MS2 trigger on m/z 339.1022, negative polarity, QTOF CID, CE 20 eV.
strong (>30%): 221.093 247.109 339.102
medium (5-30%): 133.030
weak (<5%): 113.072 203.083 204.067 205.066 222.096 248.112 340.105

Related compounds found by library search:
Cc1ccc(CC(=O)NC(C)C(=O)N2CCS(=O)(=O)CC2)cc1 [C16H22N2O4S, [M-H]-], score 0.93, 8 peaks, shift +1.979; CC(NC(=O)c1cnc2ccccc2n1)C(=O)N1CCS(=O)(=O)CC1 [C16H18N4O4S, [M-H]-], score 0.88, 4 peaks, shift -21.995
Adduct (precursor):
[M-H]-
What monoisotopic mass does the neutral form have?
340.1093
Possible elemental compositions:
C15H20N2O5S (+0.5 ppm), C12H18F2N2O7 (+3.7 ppm), C13H25O6PS (-4.3 ppm), C19H20N2S2 (+7.9 ppm); 84 CHNOPSFCl formulas within 10 ppm
What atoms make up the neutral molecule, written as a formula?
C15H20N2O5S
Give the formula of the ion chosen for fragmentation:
C15H19N2O5S-
Assigned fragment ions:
247.109 C13H15N2O3-; 221.093 C11H13N2O3-; 204.067 C11H10NO3-; 203.083 C11H11N2O2-; 133.030 C8H5O2-
Resolved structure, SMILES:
CC(NC(=O)Cc1ccccc1O)C(=O)N1CCS(=O)(=O)CC1
